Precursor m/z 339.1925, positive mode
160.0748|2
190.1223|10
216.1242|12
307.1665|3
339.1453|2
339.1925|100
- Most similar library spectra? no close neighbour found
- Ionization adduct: [M+H]+
- Candidate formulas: C18H30N2S2 (+0.5 ppm), C18H22N6O (-0.8 ppm), C15H23FN6O2 (-4.2 ppm); 19 CHNOPSFCl formulas within 5 ppm
- What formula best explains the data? C18H22N6O
- Precursor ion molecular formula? C18H23N6O+
- Key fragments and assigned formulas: 307.1665 C17H19N6+, 216.1242 C11H14N5+
- Deduced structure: O(C)C1CCN(c2nnc(-c3cc(-c4ccccc4)n[nH]3)n2C)CC1
- Instrument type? Orbitrap ID-X
- CE: 20% (normalized)
